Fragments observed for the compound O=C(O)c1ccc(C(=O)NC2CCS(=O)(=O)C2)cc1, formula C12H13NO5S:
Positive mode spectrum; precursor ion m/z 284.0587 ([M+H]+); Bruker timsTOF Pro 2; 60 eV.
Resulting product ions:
{"peaks": [[74.015, 5, "C6H2+"], [75.023, 28, "C6H3+"], [93.034, 34, "C6H5O+"], [103.018, 19, "C7H3O+"], [121.029, 100, "C7H5O2+"], [139.039, 3], [149.024, 45, "C8H5O3+"]]}
Ion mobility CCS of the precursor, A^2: 165.2
